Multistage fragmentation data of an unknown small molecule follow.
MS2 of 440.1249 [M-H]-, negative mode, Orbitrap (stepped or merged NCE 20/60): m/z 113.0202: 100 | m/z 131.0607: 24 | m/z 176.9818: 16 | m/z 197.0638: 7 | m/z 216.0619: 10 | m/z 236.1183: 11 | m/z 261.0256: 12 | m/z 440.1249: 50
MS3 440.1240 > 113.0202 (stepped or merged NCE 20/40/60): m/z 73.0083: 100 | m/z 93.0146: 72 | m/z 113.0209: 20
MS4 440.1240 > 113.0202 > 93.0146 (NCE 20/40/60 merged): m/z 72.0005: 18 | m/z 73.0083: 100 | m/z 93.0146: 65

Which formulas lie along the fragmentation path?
C23H20F2N3O2S- -(C17H17N3O2S)-> C6H3F2- -(FH)-> C6H2F-
1. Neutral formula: C23H21F2N3O2S
2. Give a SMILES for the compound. CCn1c(CCc2ccccc2NS(=O)(=O)c2cc(F)ccc2F)nc2ccccc21
3. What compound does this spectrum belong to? N-{2-[2-(1-ETHYL-1H-1,3-BENZODIAZOL-2-YL)ETHYL]PHENYL}-2,5-DIFLUOROBENZENE-1-SULFONAMIDE
